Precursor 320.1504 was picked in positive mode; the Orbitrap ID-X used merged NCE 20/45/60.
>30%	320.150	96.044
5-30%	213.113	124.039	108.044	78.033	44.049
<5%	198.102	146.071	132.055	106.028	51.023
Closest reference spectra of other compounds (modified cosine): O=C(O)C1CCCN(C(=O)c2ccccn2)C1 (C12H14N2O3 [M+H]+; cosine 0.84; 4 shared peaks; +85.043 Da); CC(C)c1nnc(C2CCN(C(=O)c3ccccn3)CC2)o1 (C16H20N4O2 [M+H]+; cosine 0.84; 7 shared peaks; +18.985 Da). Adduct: [M+H]+. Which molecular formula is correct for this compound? C18H17N5O. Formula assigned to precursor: C18H18N5O+. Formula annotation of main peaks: 213.113 C12H13N4+; 108.044 C6H6NO+; 96.044 C5H6NO+. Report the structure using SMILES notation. N#Cc1ccc(N2CC3CN(C(=O)c4ccccn4)CC3C2)nc1.
